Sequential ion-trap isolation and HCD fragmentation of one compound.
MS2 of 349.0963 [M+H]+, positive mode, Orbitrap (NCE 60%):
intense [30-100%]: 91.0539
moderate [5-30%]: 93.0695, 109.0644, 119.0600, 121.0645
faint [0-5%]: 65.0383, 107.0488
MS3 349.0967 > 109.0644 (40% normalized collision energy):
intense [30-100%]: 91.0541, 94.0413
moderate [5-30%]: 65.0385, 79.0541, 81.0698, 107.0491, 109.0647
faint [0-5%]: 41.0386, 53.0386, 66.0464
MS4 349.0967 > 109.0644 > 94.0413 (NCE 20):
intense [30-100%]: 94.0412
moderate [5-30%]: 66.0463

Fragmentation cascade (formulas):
C15H17N4O4S+ -(C8H8N4O3S)-> C7H9O+ -(CH3)-> C6H6O+
- Which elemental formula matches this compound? C15H16N4O4S
- Elucidated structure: COc1ccccc1Cn1cnc2c(c(S(C)(=O)=O)nn2C)c1=O
- What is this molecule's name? 3-methanesulfonyl-5-[(2-methoxyphenyl)methyl]-1-methyl-1H,4H,5H-pyrazolo[3,4-d]pyrimidin-4-one
